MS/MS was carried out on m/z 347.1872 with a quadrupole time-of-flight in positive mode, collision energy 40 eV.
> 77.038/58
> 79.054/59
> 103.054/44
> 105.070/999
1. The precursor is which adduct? [M+H]+
2. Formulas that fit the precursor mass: C21H22N4O (+1.6 ppm), C9H25F2N8O2P (-2.0 ppm), C13H26N6O3S (+3.5 ppm), C18H26N4OS (-8.1 ppm); 45 CHNOPSFCl formulas within 10 ppm
3. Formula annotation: C21H22N4O
4. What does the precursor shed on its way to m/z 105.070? C13H14N4O
5. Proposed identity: 2-butyl-6-[(3-methylphenyl)methyl]-5H,6H-[1,2,4]triazolo[1,5-c]quinazolin-5-one
6. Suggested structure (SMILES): CCCCc1nc2c3ccccc3n(Cc3cccc(C)c3)c(=O)n2n1
